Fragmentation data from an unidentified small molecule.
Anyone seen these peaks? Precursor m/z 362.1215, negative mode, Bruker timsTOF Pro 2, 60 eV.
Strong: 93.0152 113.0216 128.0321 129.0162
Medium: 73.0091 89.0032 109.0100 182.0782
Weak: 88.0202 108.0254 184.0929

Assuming [M-H]-, subtracting the adduct gives 362.1215 + 1.0073 = 363.1288 Da for the neutral.
88 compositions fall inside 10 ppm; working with C19H19F2NO4 (+1.5 ppm; RDBE 10).
My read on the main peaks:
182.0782 C10H10F2N-, loss of C9H8O4
129.0162 C6H3F2O-, loss of C13H15NO3
113.0216 C6H3F2-, loss of C13H15NO4
109.0100 C6H2FO-, loss of C13H16FNO3
93.0152 C6H2F-, loss of C13H16FNO4
89.0032 C6HO-, loss of C13H17F2NO3
Substructure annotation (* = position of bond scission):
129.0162 *Oc1ccc(F)c(F)c1
113.0216 *c1ccc(F)c(F)c1
Record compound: 4-[2-(3,4-difluorophenoxy)-2-phenylacetamido]-3-methylbutanoic acid [C19H19F2NO4] CC(CNC(=O)C(Oc1ccc(F)c(F)c1)c1ccccc1)CC(=O)O
